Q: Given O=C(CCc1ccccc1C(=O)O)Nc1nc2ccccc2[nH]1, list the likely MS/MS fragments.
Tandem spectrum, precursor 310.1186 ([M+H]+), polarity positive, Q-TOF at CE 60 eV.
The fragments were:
mz = [77.0393, 80.0500, 92.0498, 103.0545, 107.0611, 117.0450, 131.0494, 133.0635, 134.0716, 135.0445, 160.0509]
intensity = [17, 2, 22, 52, 6, 3, 24, 2, 100, 3, 8]
annotation = ["C6H5+", "", "", "C8H7+", "", "C7H5N2+", "C9H7O+", "C9H9O+", "C7H8N3+", "C8H7O2+", "C8H6N3O+"]
